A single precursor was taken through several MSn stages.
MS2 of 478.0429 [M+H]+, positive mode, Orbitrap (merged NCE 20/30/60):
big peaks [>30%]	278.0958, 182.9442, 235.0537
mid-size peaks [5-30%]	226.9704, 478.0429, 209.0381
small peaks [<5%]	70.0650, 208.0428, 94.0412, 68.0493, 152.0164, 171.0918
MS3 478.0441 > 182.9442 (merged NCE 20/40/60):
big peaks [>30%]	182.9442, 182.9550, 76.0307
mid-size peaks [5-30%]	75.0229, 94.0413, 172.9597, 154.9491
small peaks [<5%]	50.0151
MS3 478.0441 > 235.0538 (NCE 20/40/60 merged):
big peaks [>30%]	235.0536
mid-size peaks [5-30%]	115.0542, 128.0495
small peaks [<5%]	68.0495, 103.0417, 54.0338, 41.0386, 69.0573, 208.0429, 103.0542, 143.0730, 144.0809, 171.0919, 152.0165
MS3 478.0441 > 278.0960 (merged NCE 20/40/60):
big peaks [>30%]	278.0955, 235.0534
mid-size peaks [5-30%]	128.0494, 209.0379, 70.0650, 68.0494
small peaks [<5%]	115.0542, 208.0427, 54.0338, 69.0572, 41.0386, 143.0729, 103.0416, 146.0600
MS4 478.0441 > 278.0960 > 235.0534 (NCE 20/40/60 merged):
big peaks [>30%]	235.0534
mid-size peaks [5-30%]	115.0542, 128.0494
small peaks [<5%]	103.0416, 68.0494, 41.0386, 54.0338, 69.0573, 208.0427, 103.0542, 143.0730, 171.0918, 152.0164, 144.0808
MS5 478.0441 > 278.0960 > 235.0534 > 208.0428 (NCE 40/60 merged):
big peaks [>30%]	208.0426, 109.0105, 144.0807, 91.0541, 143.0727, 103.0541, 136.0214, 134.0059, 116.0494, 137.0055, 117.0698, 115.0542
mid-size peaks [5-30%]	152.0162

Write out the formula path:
C20H21BrN3O4S+ -(C13H17N3O3S)-> C7H4BrO+
C20H21BrN3O4S+ -(C9H10BrNO2)-> C11H11N2O2S+
C20H21BrN3O4S+ -(C7H5BrO2)-> C13H16N3O2S+ -(C2H5N)-> C11H11N2O2S+ -(CHN)-> C10H10NO2S+
{"formula": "C20H20BrN3O4S", "smiles": "O=C(OCCN1CCN(C2=NS(=O)(=O)c3ccccc32)CC1)c1ccccc1Br", "name": "2-[4-(1,1-dioxido-1,2-benzisothiazol-3-yl)-1-piperazinyl]ethyl 2-bromobenzoate"}
